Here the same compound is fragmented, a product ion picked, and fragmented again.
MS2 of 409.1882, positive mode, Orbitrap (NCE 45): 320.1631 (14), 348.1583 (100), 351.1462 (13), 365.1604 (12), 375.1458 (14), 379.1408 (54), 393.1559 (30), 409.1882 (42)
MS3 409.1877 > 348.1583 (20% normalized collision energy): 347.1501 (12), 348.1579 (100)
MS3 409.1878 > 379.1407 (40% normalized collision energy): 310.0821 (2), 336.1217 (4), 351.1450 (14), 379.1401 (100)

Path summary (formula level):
C22H25N4O4+ -(C2H6)-> C20H19N4O4+
Question: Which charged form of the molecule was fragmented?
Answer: [M+H]+
Question: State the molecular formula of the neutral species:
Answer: C22H24N4O4
Question: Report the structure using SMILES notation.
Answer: COc1cc(-c2cc(-c3ccncc3)nc(N3CCOCC3)n2)cc(OC)c1OC
